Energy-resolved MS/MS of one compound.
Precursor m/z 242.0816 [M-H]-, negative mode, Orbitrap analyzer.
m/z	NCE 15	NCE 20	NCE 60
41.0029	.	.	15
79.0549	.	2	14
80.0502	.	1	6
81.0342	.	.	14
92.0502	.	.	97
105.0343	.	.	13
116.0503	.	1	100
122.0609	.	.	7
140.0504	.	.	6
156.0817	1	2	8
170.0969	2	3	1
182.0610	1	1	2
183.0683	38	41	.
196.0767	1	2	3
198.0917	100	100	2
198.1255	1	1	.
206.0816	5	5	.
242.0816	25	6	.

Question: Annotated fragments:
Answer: 198.0917 C13H12NO-; 183.0683 C12H9NO-; 105.0343 C7H5O-; 92.0502 C6H6N-; 79.0549 C6H7-
Question: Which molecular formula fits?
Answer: C14H13NO3
Question: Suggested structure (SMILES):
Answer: Cc1cc(=O)n(-c2ccccc2)c(C)c1C(=O)O
Question: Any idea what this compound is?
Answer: 2,4-dimethyl-6-oxo-1-phenyl-1,6-dihydropyridine-3-carboxylic acid
